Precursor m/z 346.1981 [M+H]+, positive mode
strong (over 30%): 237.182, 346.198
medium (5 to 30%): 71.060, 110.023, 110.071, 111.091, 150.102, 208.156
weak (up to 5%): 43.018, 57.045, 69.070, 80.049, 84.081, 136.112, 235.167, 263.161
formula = C16H23N7O2
fragments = 237.182 C11H21N6+; 208.156 C10H18N5+; 110.023 C5H4NO2+
smiles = Cc1oncc1C(=O)NCc1nc(N(C)C)nc(N2CCCCC2)n1
instrument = Orbitrap ID-X
collision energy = stepped or merged NCE 20/45/60
